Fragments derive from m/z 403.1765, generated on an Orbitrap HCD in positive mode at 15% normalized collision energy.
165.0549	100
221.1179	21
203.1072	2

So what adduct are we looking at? [M+H]+
Monoisotopic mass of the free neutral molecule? 402.1679
Possible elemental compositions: C14H32FN4O2PS2 (+1.0 ppm), C10H24ClF5N8O (+2.6 ppm), C22H26O7 (+3.4 ppm); 62 CHNOPSFCl formulas within 5 ppm
Formula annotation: C22H26O7
Note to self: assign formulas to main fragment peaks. 221.1179 C13H17O3+; 165.0549 C9H9O3+
What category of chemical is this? Organoheterocyclic compounds > Azaphilones
Top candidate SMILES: c1(C(=O)OC2CC3=C(COC(CCC)=C3)C(=O)C2(C)O)c(C)cc(OC)cc1O
